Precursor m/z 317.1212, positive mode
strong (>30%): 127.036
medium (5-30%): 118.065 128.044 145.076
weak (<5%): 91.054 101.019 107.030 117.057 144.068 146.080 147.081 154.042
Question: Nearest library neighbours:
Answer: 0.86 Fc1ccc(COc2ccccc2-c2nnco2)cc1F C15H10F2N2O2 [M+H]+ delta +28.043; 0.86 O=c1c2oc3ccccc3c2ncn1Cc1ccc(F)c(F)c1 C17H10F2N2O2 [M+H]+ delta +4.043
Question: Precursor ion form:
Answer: [M+H]+
Question: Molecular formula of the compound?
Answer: C16H14F2N4O
Question: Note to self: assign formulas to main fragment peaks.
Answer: 128.044 C7H6F2+; 127.036 C7H5F2+; 91.054 C7H7+
Question: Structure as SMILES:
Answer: OCc1cn(-c2ccc(NCc3ccc(F)c(F)c3)cc2)nn1
Question: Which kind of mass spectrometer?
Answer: Bruker timsTOF Pro 2
Question: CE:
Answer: 40 eV
Question: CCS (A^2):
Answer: 173.5
